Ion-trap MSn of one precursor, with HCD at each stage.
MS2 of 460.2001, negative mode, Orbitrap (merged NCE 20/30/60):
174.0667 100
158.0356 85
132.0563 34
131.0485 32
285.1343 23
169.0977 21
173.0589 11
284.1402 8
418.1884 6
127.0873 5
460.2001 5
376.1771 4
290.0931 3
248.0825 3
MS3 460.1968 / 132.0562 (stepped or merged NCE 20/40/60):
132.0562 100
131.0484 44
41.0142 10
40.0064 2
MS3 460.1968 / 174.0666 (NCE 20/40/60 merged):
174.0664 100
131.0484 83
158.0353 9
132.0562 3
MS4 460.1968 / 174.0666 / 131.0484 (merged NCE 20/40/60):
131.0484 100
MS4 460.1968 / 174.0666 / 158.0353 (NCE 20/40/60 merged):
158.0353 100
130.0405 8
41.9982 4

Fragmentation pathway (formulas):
C25H26N5O4-, minus C18H20N2O4 gives C7H6N3-
C25H26N5O4-, minus C16H18N2O3 gives C9H8N3O-, minus C2H3O gives C7H5N3-
C25H26N5O4-, minus C16H18N2O3 gives C9H8N3O-, minus CH4 gives C8H4N3O-
{"adduct": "[M-H]-", "formula": "C25H27N5O4", "name": "N-[4-(5-{1-[2-(4-ACETAMIDOPHENYL)ACETYL]PIPERIDIN-3-YL}-1,2,4-OXADIAZOL-3-YL)PHENYL]ACETAMIDE", "smiles": "CC(=O)Nc1ccc(CC(=O)N2CCCC(c3nc(-c4ccc(NC(C)=O)cc4)no3)C2)cc1"}
